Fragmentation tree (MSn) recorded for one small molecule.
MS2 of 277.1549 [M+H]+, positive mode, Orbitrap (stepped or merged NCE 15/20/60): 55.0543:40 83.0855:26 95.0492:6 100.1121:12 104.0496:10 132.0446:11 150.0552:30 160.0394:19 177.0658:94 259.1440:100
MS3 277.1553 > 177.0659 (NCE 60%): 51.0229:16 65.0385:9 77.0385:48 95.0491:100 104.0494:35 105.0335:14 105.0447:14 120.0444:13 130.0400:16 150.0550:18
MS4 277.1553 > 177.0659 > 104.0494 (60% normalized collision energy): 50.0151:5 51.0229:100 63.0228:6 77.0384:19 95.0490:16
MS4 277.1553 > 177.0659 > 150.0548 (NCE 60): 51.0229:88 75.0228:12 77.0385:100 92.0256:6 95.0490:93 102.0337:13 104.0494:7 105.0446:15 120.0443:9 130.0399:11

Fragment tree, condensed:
C15H21N2O3+ -(C6H12O)-> C9H9N2O2+ -(C2H3NO2)-> C7H6N+
C15H21N2O3+ -(C6H12O)-> C9H9N2O2+ -(CHN)-> C8H8NO2+
What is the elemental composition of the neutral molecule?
C15H20N2O3
Annotation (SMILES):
CC(C)(O)C(C)(C)NC(=O)Cc1noc2ccccc12
